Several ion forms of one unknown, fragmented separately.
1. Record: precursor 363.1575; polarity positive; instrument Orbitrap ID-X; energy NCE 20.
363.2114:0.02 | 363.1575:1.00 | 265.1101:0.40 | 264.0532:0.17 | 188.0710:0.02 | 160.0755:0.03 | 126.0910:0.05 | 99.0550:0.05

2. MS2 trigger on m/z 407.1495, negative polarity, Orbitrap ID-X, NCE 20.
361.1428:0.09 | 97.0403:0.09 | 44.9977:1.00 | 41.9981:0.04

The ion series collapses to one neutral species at 362.1502 from 363.1575 as [M+H]+; 362.1513 from 407.1495 as [M+HCOO]-.
{"formula": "C18H23ClN4O2", "fragments": "from the [M+HCOO]- precursor, 361.1428 C18H22ClN4O2-; 97.0403 C4H5N2O-; 41.9981 CNO-", "smiles": "CCc1nnc(CNc2ccc(C(=O)N3CCCCC3C)c(Cl)c2)o1"}
